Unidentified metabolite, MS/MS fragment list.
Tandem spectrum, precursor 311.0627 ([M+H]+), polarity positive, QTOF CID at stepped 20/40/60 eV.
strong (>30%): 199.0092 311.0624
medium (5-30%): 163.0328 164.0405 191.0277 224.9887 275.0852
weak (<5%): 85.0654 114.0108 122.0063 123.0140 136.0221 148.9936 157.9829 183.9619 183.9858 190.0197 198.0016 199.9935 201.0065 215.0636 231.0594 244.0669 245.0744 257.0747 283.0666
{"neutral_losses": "ClH (hydrogen chloride) to 275.0852", "formula": "C14H15ClN2O2S", "name": "N-(5-chloro-2-methyl-1,3-benzothiazol-6-yl)-2-methyloxolane-2-carboxamide", "smiles": "Cc1nc2cc(Cl)c(NC(=O)C3(C)CCCO3)cc2s1"}
